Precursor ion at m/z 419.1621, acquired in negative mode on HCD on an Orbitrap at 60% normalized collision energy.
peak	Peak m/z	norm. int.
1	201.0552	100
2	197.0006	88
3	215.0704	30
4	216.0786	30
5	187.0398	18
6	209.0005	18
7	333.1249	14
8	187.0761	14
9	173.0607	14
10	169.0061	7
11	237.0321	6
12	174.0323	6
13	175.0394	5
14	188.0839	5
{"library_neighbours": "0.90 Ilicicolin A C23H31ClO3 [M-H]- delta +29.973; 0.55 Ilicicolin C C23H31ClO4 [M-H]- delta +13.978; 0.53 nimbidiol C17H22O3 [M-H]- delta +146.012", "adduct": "[M-H]-", "formula": "C23H29ClO5", "precursor_ion": "C23H28ClO5-", "fragments": "216.0786 C13H12O3-, 215.0704 C13H11O3-, 201.0552 C12H9O3-, 197.0006 C9H6ClO3-, 187.0398 C11H7O3-", "name": "Ascofuranone", "smiles": "c1(Cl)c(C)c(C=O)c(O)c(CC=C(C)CCC=C(C)C2CC(=O)C(C)(C)O2)c1O", "reported_from": "Septoria viciae, Ascochyta viciae, Acremonium egyptiacum"}
